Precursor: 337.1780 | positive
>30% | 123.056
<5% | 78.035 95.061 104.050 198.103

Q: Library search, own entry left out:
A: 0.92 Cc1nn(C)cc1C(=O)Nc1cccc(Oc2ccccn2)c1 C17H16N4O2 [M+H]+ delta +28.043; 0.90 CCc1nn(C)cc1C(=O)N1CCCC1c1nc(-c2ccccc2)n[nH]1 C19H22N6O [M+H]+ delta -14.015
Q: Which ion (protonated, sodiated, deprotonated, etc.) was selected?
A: [M+H]+
Q: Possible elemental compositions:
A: C17H24F4O2 (-1.5 ppm), C18H20N6O (+2.6 ppm), C14H26ClFN4O2 (-6.3 ppm), C16H30Cl2N2O (-8.3 ppm); 39 CHNOPSFCl formulas within 10 ppm
Q: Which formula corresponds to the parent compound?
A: C18H20N6O
Q: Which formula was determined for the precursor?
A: C18H21N6O+
Q: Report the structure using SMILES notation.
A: Cc1cc(C(=O)N2CCCC2c2nc(-c3ccccc3)n[nH]2)nn1C
Q: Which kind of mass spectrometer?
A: Bruker timsTOF Pro 2
Q: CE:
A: 60 eV
Q: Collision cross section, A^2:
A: 185.1
